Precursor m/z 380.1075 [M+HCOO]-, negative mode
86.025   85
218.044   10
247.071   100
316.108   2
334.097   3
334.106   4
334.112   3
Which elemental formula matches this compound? C16H18FN3O2S. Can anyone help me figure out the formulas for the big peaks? 334.106 C16H17FN3O2S-; 247.071 C13H12FN2S-; 218.044 C12H9FNS-; 86.025 C3H4NO2-. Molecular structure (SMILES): O=C(NCCO)NC1CCCc2nc(-c3ccc(F)cc3)sc21. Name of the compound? 1-[2-(4-fluorophenyl)-4,5,6,7-tetrahydro-1,3-benzothiazol-7-yl]-3-(2-hydroxyethyl)urea. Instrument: Bruker timsTOF Pro 2. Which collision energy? 40 eV. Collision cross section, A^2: 193.3.
